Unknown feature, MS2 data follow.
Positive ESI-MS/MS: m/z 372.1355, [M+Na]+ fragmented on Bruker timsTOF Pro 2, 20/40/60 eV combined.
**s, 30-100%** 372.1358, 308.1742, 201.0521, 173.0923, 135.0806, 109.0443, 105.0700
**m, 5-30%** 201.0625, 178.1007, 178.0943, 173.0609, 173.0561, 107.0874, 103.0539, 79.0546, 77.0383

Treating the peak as [M+Na]+ leaves a neutral of 372.1355 - 22.9892 = 349.1463 Da.
Against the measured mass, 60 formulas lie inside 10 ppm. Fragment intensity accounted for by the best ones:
C17H23N3O3S +0.8 ppm, 100%
C14H24FN3O4S -2.5 ppm, 100%
C11H24N7O2PS +3.7 ppm, 100%
Coverage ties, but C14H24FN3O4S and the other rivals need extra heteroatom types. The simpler C17H23N3O3S is right (+0.8 ppm; RDBE 8).
Major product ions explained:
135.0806 C9H11O+, loss of C8H12N3NaO2S
105.0700 C8H9+, loss of C9H14N3NaO3S
103.0539 C8H7+, loss of C9H16N3NaO3S
79.0546 C6H7+, loss of C11H16N3NaO3S
77.0383 C6H5+, loss of C11H18N3NaO3S; phenyl
Fragment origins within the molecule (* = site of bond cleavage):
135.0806 *Cc1cc(C)ccc1OC
105.0700 *Cc1cc(C)ccc1*
103.0539 *Cc1cc(C)ccc1*
Structure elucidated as COc1ccc(C)cc1CS(=O)(=O)Cc1nnc(C2CCC2)n1C; its formula is C17H23N3O3S.
